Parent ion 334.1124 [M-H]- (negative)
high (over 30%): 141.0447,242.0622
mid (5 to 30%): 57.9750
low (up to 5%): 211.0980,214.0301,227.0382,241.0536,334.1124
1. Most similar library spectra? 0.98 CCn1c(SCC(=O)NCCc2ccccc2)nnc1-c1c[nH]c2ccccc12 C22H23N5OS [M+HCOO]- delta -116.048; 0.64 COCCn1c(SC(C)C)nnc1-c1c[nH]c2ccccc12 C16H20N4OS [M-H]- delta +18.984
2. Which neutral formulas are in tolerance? C9H23ClFN5O3S (+0.8 ppm), C11H20F3NO7 (+1.5 ppm), C18H17N5S (-2.4 ppm), C12H22ClN5O2S (+4.2 ppm); 27 CHNOPSFCl formulas within 5 ppm
3. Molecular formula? C18H17N5S
4. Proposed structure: C(Sc1nnc(-c2c[nH]c3ccccc23)n1CC)c1cccnc1
5. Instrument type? Orbitrap ID-X
6. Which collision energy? stepped or merged NCE 15/20/60
